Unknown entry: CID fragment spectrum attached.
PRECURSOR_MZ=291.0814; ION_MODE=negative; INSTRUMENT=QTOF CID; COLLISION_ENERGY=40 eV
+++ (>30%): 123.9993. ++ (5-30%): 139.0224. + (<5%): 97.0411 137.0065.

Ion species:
[M-H]-
Empirical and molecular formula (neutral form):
C14H16N2O3S
2D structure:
COc1ccc(SC(C)C(=O)Nc2cc(C)no2)cc1
State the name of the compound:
2-[(4-methoxyphenyl)sulfanyl]-N-(3-methyl-1,2-oxazol-5-yl)propanamide
